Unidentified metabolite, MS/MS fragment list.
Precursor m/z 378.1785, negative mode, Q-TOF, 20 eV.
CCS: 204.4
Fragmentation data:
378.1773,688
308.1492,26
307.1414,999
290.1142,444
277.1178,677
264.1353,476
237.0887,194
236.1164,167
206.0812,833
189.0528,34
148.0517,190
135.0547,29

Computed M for [M-H]-: 378.1785 + 1.0073 = 379.1858
The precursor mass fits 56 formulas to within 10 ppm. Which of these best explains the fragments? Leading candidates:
C17H25N5O5 +0.5 ppm, 100%
C18H21N9O -3.0 ppm, 100%
C11H26N9O4P +3.3 ppm, 99%
Both C17H25N5O5 and C18H21N9O annotate the same product ions, yet the formula is C17H25N5O5 (+0.5 ppm, RDBE 8).
Annotated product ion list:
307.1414 C14H19N4O4-, loss of C3H5NO
290.1142 C14H16N3O4-, loss of C3H8N2O
277.1178 C14H17N2O4-, loss of C3H7N3O
264.1353 C13H18N3O3-, loss of C4H6N2O2
148.0517 C7H6N3O-, loss of C10H18N2O4
Cleaved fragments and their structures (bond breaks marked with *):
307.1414 *NC(=O)Cn1nc2c(cc1=O)CN(C(=O)OC(C)(C)C)CC2
290.1142 *C(=O)Cn1nc2c(cc1=O)CN(C(=O)OC(C)(C)C)CC2
264.1353 *Cn1nc2c(cc1=O)CN(C(=O)OC(C)(C)C)CC2
148.0517 *N1CCc2nn(*)c(=O)cc2C1
The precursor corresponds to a C17H25N5O5 species with structure CCNC(=O)NC(=O)Cn1nc2c(cc1=O)CN(C(=O)OC(C)(C)C)CC2.
